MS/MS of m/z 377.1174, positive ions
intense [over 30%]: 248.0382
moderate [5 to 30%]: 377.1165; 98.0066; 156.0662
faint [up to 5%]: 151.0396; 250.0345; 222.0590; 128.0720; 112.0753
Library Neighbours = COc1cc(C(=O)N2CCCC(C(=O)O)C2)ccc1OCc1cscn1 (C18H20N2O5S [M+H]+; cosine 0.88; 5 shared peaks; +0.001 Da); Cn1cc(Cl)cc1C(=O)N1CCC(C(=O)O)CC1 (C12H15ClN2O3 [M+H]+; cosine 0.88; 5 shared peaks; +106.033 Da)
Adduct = [M+H]+
Neutral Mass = 376.1093
Formula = C18H20N2O5S
Precursor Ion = C18H21N2O5S+
Rdbe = 10
Smiles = C1CN(C(=O)c2ccc(OCc3cscn3)c(OC)c2)CCC1C(=O)O
Instrument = Bruker timsTOF Pro 2
Collision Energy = 20 eV
Ccs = 195.2
